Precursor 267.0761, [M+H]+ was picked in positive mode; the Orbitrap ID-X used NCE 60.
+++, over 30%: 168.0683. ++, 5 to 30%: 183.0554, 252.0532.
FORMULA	C15H10N2O3
SMILES	COc1c(O)c(=O)n2c3ccccc3c3ccnc1c32
NAME	Nigakinone
MAIN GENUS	Picrasma
